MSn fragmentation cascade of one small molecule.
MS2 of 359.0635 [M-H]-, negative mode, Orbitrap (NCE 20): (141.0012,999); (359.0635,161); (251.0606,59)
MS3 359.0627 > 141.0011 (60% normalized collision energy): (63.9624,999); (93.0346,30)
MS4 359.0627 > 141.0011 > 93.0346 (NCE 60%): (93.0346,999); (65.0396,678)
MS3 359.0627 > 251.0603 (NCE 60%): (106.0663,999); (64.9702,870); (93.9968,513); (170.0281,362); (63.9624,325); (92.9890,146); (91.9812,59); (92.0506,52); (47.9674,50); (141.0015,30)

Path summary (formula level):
C13H13F2N4O4S- -(C7H8F2N4O2)-> C6H5O2S- -(OS)-> C6H5O-
C13H13F2N4O4S- -(C3H2F2O2)-> C10H11N4O2S-
{"formula": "C13H14F2N4O4S", "smiles": "O=C(O)c1ccc(S(=O)(=O)N(C)Cc2ncnn2CC(F)F)cc1"}
